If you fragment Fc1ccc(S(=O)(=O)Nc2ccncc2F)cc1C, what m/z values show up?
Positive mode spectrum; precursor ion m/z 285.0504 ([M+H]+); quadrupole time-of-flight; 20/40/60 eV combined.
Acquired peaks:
(83.029,21)
(85.032,28)
(89.039,2) <C7H5+>
(93.045,4) <C5H5N2+>
(109.045,64) <C7H6F+>
(111.036,2) <C5H4FN2+>
(112.043,44)
(137.051,3)
(173.007,5) <C7H6FO2S+>
(174.998,3) <C5H4FN2O2S+>
(285.051,100) <C12H11F2N2O2S+>
